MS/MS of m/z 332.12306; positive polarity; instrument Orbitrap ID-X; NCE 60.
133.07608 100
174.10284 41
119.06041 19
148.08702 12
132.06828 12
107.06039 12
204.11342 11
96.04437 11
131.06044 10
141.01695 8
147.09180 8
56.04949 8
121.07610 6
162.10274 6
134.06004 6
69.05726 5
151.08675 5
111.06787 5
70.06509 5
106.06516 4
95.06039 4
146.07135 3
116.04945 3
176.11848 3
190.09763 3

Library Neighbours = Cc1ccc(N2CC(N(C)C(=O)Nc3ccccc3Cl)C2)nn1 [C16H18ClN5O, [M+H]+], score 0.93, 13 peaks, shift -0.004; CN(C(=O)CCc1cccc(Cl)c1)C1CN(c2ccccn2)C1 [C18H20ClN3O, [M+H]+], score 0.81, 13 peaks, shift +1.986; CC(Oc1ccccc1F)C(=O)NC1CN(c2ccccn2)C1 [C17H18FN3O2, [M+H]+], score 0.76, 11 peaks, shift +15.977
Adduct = [M+H]+
Candidate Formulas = C17H18FN3OS (+1.0 ppm), C15H20F2NO3P (+2.7 ppm), C12H13F4N7 (-3.2 ppm); 27 CHNOPSFCl formulas within 5 ppm
Formula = C17H18FN3OS
Smiles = c1cc(F)ccc1SCC(=O)N(C)C1CN(c2ccccn2)C1
